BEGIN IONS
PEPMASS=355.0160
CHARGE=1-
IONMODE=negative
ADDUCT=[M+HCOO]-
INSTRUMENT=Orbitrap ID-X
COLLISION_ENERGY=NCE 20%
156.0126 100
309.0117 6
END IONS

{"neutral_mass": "310.0179", "formula": "C13H11ClN2O3S", "precursor_ion": "C14H12ClN2O5S-", "fragments": "309.0117 C13H10ClN2O3S-; 156.0126 C6H6NO2S-", "smiles": "COC(=O)c1sccc1NC(=O)Nc1ccc(Cl)cc1"}
